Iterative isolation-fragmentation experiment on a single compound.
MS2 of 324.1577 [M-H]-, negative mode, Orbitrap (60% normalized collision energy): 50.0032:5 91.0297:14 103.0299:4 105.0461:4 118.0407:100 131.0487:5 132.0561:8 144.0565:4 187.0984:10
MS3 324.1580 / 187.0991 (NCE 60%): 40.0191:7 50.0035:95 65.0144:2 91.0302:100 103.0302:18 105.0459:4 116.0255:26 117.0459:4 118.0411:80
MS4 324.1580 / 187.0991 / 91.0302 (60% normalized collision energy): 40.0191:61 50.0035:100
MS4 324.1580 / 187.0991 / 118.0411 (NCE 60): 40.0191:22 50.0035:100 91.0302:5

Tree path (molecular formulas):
C16H18N7O-, minus C6H7N3O gives C10H11N4-, minus C5H8N2 gives C5H3N2-
C16H18N7O-, minus C6H7N3O gives C10H11N4-, minus C4H7N gives C6H4N3-
formula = C16H19N7O
smiles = CCn1cc(NC(=O)N2CCN(c3ccc(C#N)cn3)CC2)cn1
